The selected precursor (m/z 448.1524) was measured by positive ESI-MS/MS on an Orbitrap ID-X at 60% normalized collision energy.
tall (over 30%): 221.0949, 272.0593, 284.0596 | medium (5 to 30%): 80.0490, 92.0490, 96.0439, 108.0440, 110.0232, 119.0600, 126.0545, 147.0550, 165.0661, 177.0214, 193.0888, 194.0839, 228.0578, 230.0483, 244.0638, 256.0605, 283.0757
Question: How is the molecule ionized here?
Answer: [M+H]+
Question: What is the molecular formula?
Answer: C24H22ClN5O2
Question: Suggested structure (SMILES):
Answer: CCc1ccc(NC(=O)N2CCc3nc4cc(-c5ccccc5Cl)[nH]n4c(=O)c3C2)cc1
